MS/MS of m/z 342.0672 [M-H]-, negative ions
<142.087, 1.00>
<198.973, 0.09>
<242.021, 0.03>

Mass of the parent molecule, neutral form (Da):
343.0742
Which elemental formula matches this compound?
C16H19Cl2NO3
Proposed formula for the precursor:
C16H18Cl2NO3-
Which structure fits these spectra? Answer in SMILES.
CC1CCC(C(=O)O)CN1C(=O)CCc1ccc(Cl)c(Cl)c1
Name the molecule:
1-[3-(3,4-dichlorophenyl)propanoyl]-6-methylpiperidine-3-carboxylic acid
Instrument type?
Bruker timsTOF Pro 2
Energy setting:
60 eV
Collision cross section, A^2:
183.2
